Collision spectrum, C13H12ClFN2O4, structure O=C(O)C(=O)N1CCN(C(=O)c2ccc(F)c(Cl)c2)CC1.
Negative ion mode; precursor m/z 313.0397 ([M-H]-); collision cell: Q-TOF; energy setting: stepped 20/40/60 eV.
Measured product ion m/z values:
# Big peaks [30-100%]
205.0785 [C11H10FN2O-] 241.0552 [C11H11ClFN2O-]
# Mid-size peaks [5-30%]
183.9971 [C8H4ClFNO-] 185.0710 [C11H9N2O-] 239.0389 [C11H9ClFN2O-]
# Small peaks [0-5%]
150.0361 [C8H5FNO-] 163.0435 285.0438 [C12H11ClFN2O3-]
CCS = 175.9
